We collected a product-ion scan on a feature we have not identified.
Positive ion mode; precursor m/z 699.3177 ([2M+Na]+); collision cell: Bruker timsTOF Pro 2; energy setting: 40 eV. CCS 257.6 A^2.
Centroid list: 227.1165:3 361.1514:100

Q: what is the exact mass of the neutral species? 338.1630. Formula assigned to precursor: C40H44N4NaO6+. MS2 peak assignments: 227.1165 C12H16N2NaO+. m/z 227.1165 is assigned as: C12H16N2NaO+. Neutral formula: C20H22N2O3. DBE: 11. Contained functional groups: amide, lactam, phenol, benzene ring. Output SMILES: O=C(Cc1ccccc1O)NCC1CC(=O)N(Cc2ccccc2)C1.
